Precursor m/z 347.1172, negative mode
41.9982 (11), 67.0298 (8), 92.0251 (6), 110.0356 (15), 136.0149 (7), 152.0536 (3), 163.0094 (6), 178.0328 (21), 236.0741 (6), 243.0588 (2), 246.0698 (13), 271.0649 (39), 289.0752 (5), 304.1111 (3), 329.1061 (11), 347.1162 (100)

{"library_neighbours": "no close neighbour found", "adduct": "[M-H]-", "candidate_formulas": "C13H26F2O4S2 (+1.2 ppm), C16H20N4O3S (-3.3 ppm), C16H26ClO4P (-3.6 ppm), C14H14F2N8O (-4.0 ppm); 43 CHNOPSFCl formulas within 5 ppm", "formula": "C16H20N4O3S", "smiles": "CC1(C)Cc2c(sc(NC(=O)c3ccn[nH]3)c2C(N)=O)C(C)(C)O1", "instrument": "Orbitrap ID-X", "collision_energy": "merged NCE 20/45/60"}
